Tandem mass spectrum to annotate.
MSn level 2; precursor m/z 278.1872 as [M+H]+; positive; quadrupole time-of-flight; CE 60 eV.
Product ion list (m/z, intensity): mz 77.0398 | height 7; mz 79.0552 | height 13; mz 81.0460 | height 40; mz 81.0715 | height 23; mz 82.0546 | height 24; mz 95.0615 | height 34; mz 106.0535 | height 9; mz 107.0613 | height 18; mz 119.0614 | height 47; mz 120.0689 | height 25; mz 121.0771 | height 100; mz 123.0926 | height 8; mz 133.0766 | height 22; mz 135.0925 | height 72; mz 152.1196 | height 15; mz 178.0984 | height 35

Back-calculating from [M+H]+, 278.1872 - 1.0073 yields a neutral mass of 277.1799 Da.
Formula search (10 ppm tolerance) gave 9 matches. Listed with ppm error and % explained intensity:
C8H23N9S +0.8 ppm, 27%
C15H23N3O2 +3.2 ppm, 95%
C8H20FN9O +8.8 ppm, 41%
C10H21F2N7 -9.8 ppm, 34%
Highest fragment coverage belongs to C15H23N3O2, which deviates by +3.2 ppm and has RDBE 6.
Sub-formulas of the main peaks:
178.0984 C9H12N3O+, loss of C6H12O
135.0925 C8H11N2+, loss of C7H13NO2
121.0771 C7H9N2+, loss of C8H15NO2
120.0689 C7H8N2+, loss of C8H16NO2
119.0614 C7H7N2+, loss of C8H17NO2
95.0615 C5H7N2+, loss of C10H17NO2
82.0546 C4H6N2+, loss of C11H18NO2
81.0715 C6H9+, loss of C9H15N3O2
81.0460 C4H5N2+, loss of C11H19NO2
Observed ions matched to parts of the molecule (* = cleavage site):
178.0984 *C(=O)NCC1CCc2nccn2C1
135.0925 *CC1CCc2nccn2C1
121.0771 *C1CCc2nccn2C1
120.0689 *C1CCc2nccn2C1
Compound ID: 2-(1-hydroxycyclopentyl)-N-({5H,6H,7H,8H-imidazo[1,2-a]pyridin-6-yl}methyl)acetamide; molecular formula C15H23N3O2; SMILES O=C(CC1(O)CCCC1)NCC1CCc2nccn2C1
